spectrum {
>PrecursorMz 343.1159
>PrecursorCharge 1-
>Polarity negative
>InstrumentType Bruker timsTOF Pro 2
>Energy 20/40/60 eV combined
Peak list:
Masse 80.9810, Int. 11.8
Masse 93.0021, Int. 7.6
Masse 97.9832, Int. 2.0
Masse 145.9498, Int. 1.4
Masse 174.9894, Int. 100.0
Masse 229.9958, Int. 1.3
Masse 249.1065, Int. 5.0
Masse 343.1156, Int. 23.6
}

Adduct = [M-H]-
Formula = C15H24N2O3S2
Fragments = 249.1065 C13H17N2OS-, 174.9894 C6H7O2S2-, 93.0021 C2H5O2S-, 80.9810 C4HS-
Groups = sulfone; urea; thiophene
Smiles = CCS(=O)(=O)c1ccc(CNC(=O)N2CCCCCC2C)s1
